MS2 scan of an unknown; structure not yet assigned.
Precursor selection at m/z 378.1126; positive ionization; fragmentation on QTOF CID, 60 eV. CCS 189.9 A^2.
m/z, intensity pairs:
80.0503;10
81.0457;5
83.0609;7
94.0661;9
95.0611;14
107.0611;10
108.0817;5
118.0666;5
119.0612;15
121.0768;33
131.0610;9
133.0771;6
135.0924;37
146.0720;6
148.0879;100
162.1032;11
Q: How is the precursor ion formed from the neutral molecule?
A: [M+H]+
Q: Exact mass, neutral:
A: 377.1045
Q: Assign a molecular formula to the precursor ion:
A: C17H20N3O5S+
Q: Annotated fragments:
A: 162.1032 C9H12N3+, 148.0879 C8H10N3+, 135.0924 C8H11N2+, 121.0768 C7H9N2+, 119.0612 C7H7N2+
Q: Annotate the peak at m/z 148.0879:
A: C8H10N3+
Q: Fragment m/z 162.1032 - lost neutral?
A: C8H8O5S
Q: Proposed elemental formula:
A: C17H19N3O5S
Q: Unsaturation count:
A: 10
Q: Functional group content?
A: carboxylic acid; sulfonamide; benzene ring; pyrazole
Q: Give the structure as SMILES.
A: Cn1nccc1C1=CCN(S(=O)(=O)c2ccc(OCC(=O)O)cc2)CC1
